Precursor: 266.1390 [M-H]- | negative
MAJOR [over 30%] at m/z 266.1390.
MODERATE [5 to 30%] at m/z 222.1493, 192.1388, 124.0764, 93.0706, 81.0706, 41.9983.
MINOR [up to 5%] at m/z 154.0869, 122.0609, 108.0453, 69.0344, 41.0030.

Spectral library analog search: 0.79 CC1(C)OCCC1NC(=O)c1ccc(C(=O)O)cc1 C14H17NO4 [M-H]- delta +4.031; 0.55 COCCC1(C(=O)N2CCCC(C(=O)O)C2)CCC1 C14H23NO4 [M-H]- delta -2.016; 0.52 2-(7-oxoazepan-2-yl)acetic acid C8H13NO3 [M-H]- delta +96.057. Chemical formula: C14H21NO4. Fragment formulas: 222.1493 C13H20NO2-; 124.0764 C7H10NO-; 93.0706 C7H9-; 81.0706 C6H9-; 41.9983 CNO-. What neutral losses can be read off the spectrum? CO2 (carbon dioxide) to 222.1493. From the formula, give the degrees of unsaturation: 5. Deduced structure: C1CC(C(=O)O)CN(C(=O)C2CC23CCOCC3)C1. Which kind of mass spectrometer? Orbitrap ID-X, MSn scans merged into one pseudo-MS2. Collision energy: NCE 20/30/40/45/60 merged.
